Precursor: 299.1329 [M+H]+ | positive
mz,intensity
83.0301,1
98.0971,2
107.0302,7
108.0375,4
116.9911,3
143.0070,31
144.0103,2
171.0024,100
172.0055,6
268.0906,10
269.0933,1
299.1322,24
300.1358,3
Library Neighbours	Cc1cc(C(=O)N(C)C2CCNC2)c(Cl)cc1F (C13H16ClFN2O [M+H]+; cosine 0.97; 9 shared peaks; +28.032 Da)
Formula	C15H20ClFN2O
Precursor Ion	C15H21ClFN2O+
Rdbe	6
Groups	amide; secondary amine; benzene ring; piperidine; aryl fluoride; aryl chloride
Smiles	CNCC1CCN(C(=O)c2cc(C)c(F)cc2Cl)CC1
Instrument	Bruker timsTOF Pro 2
Collision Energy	20/40/60 eV combined
Ccs	165.5
